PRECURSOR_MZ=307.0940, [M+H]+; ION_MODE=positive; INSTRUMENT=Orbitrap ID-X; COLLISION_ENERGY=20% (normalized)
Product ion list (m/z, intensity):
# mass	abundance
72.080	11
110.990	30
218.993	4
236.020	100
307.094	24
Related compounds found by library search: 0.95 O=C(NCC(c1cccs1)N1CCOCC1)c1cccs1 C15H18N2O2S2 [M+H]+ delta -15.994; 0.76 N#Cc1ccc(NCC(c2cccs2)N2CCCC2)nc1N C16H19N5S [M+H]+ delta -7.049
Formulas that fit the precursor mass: C9H17F3N2O4S (+2.0 ppm), C15H18N2OS2 (+2.2 ppm), C12H16F6S (-3.2 ppm), C14H20ClFO2S (+3.5 ppm), C20H15FS (-3.7 ppm); 35 CHNOPSFCl formulas within 5 ppm
What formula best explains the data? C15H18N2OS2
Major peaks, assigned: 236.020 C11H10NOS2+, 110.990 C5H3OS+, 72.080 C4H10N+
Characteristic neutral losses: C4H9N (pyrrolidine) to 236.020
Structural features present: amide, tertiary amine, pyrrolidine, thiophene
Translate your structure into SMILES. O=C(NCC(c1ccsc1)N1CCCC1)c1cccs1
